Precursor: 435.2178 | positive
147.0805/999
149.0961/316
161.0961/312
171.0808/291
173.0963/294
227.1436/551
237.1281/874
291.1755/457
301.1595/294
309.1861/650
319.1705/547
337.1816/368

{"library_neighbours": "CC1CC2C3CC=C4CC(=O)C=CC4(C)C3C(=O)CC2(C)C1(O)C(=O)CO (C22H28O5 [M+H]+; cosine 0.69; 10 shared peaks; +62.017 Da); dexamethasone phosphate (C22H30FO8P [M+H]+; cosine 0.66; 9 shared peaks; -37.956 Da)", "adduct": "[M+H]+", "neutral_mass": "434.2105", "candidate_formulas": "C24H31FO6 (+0.1 ppm), C22H31ClF4N2 (-1.5 ppm), C25H32F2O2S (+3.3 ppm), C18H32F5N2O2P (-3.8 ppm); 70 CHNOPSFCl formulas within 5 ppm", "formula": "C24H31FO6", "name": "Dexamethasone acetate", "smiles": "C1C2C3CCC4=CC(=O)C=CC4(C)C3(F)C(O)CC2(C)C(O)(C(=O)COC(C)=O)C1C", "instrument": "Orbitrap ID-X", "collision_energy": "NCE 20"}
